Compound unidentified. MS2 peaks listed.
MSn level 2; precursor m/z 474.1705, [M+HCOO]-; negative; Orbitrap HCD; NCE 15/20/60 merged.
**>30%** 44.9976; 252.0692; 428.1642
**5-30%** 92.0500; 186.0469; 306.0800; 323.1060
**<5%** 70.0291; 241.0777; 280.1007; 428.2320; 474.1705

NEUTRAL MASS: 429.1713
PRECURSOR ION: C24H21FN7O3-
FRAGMENTS: 428.1642 C23H19FN7O-; 323.1060 C16H12FN6O-; 252.0692 C13H7FN5-
NEUTRAL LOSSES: CH2O2 (formic acid from the adduct) to 428.1642
FORMULA: C23H20FN7O
RDBE: 17
GROUPS: amide, benzene ring, pyridine, pyrazole, aryl fluoride
SMILES: O=C(CCc1nnc2c3cc(-c4ccc(F)cc4)nn3ccn12)NCCc1cccnc1
NAME: 3-[9-(4-FLUOROPHENYL)PYRAZOLO[1,5-A][1,2,4]TRIAZOLO[3,4-C]PYRAZIN-3-YL]-N-[2-(3-PYRIDINYL)ETHYL]PROPANAMIDE
